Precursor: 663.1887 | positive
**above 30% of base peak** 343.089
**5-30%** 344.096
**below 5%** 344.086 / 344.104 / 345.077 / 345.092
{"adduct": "[2M+Na]+", "formula": "C16H17FN2O2S", "instrument": "Bruker timsTOF Pro 2", "collision_energy": "60 eV", "ccs": "243.7"}
